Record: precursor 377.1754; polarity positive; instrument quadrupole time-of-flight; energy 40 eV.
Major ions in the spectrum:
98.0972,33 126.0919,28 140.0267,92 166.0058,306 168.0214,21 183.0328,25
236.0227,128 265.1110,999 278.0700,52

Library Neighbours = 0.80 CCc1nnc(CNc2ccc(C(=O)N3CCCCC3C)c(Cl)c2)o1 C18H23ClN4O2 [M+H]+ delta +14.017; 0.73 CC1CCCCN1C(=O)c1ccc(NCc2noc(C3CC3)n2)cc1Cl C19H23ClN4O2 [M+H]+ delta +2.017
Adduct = [M+H]+
Candidate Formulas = C19H25ClN4O2 (+4.0 ppm), C15H23F3N6S (+6.4 ppm), C10H24F3N8O2P (-8.2 ppm), C20H20N6O2 (+8.9 ppm); 94 CHNOPSFCl formulas within 10 ppm
Formula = C19H25ClN4O2
Fragments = 278.0700 C13H13ClN3O2+, 265.1110 C14H18ClN2O+, 236.0227 C10H7ClN3O2+, 166.0058 C8H5ClNO+, 140.0267 C7H7ClN+
Groups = amide; aniline nitrogen; benzene ring; piperidine; aryl chloride
Smiles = c1cc(NCc2nc(C(C)C)no2)cc(Cl)c1C(=O)N1CCCCC1C
Name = 3-chloro-4-(2-methylpiperidine-1-carbonyl)-N-{[3-(propan-2-yl)-1,2,4-oxadiazol-5-yl]methyl}aniline
